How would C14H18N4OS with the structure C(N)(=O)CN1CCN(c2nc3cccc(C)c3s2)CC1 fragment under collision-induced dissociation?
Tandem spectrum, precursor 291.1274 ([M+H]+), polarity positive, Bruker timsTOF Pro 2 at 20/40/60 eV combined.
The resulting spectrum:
msms <- data.frame(mass_to_charge = c(80.0499, 82.0657, 123.0268, 131.0729, 148.0222, 149.0297, 150.0375, 163.0389, 164.0509, 165.0490, 177.0489, 189.0489, 191.0645, 193.0594, 203.0639, 217.0806, 246.1064, 291.1279),
  y = c(0.06, 0.14, 0.09, 0.03, 0.04, 0.04, 0.12, 0.02, 0.14, 0.20, 0.07, 0.05, 0.56, 0.04, 0.04, 0.11, 0.24, 1.00),
  ann = c("C5H6N+", "C5H8N+", NA, NA, "C8H6NS+", "C8H7NS+", "C8H8NS+", NA, NA, "C8H9N2S+", "C9H9N2S+", "C10H9N2S+", "C10H11N2S+", NA, "C11H11N2S+", "C12H13N2S+", "C13H16N3S+", "C14H19N4OS+"))
CCS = 166.4
